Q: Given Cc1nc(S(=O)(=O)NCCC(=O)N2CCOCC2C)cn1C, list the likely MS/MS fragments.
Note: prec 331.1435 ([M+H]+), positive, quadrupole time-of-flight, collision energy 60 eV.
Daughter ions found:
[159.023(999)  95.061(440)  97.077(173)  102.092(159)  176.049(86)  74.006(74)  70.029(68)  161.020(61)  115.034(50)  111.056(29)  177.033(25)  101.017(23)]
Collision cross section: 175.0
